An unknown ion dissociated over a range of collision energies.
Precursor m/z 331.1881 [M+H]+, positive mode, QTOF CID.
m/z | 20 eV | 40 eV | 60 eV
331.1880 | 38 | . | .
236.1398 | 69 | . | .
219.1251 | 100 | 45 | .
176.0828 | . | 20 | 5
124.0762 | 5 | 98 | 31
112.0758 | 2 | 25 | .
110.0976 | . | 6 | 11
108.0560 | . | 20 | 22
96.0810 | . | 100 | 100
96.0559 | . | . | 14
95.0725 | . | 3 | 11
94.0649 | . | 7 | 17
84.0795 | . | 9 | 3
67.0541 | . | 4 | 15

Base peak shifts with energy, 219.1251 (C11H15N4O+) first, then 96.0810 (C6H10N+) at the top of the ramp.
{"fragments": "236.1398 C12H18N3O2+; 219.1251 C11H15N4O+; 176.0828 C9H10N3O+; 124.0762 C7H10NO+; 112.0758 C6H10NO+; 110.0976 C7H12N+; 108.0560 C5H6N3+; 96.0810 C6H10N+", "formula": "C16H22N6O2", "smiles": "CC(C)c1nc(CN2CCC(C(=O)Nc3ncccn3)CC2)no1", "name": "1-{[5-(propan-2-yl)-1,2,4-oxadiazol-3-yl]methyl}-N-(pyrimidin-2-yl)piperidine-4-carboxamide"}
